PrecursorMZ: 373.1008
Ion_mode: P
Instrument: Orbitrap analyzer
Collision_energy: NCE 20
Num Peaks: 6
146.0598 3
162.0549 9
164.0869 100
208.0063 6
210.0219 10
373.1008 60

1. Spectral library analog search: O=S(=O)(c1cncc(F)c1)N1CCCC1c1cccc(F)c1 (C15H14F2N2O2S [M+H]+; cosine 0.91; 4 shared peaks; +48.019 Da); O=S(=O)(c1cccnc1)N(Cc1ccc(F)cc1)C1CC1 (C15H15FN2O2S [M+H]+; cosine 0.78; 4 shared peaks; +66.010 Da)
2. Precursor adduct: [M+H]+
3. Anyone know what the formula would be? C19H17FN2O3S
4. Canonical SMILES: Cc1cc(F)cc2c1CN(S(=O)(=O)c1ccc3[nH]c(=O)ccc3c1)CC2
